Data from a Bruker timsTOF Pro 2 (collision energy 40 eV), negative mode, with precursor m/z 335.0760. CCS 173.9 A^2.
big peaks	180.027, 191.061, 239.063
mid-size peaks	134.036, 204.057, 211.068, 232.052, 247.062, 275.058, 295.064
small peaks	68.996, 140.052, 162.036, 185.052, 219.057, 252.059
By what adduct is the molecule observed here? [M-H]-
Empirical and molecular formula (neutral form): C15H11F3N4O2
Translate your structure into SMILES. n1[nH]c(=O)n2cc(C(=O)NC(c3ccccc3)C(F)(F)F)ccc12
Identify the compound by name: 3-oxo-N-(2,2,2-trifluoro-1-phenylethyl)-2H,3H-[1,2,4]triazolo[4,3-a]pyridine-6-carboxamide
